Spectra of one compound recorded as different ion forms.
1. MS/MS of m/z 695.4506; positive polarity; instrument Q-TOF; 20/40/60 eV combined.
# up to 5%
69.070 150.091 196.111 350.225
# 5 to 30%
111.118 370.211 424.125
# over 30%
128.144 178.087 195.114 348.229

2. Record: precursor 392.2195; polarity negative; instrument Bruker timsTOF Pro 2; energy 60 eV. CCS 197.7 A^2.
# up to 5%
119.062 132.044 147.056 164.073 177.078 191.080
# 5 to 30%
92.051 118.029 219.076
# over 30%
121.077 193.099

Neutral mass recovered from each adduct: 347.2217 from 695.4506 as [2M+H]+; 347.2213 from 392.2195 as [M+HCOO]-.
- what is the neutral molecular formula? C19H29N3O3
- Write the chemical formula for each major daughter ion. from the [M+HCOO]- precursor, 219.076 C11H11N2O3-; 193.099 C10H13N2O2-; 121.077 C7H9N2-; 118.029 C7H4NO-; 92.051 C6H6N-
- Candidate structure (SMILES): COCC(=O)Nc1cccc(CNC(=O)NCC2CCC(C)CC2)c1
